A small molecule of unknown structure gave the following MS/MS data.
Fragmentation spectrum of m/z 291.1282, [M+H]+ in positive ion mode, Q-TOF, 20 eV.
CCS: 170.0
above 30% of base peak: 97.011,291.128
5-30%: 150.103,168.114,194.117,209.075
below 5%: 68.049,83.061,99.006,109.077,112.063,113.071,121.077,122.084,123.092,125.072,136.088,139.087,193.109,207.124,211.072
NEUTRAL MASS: 290.1201
PRECURSOR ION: C14H19N4OS+
FRAGMENTS: 209.075 C10H13N2OS+, 194.117 C9H14N4O+, 150.103 C8H12N3+, 97.011 C5H5S+, 68.049 C4H6N+
FORMULA: C14H18N4OS
RDBE: 8
SMILES: Cc1cnn(C2CN(CC(=O)NCc3cccs3)C2)c1
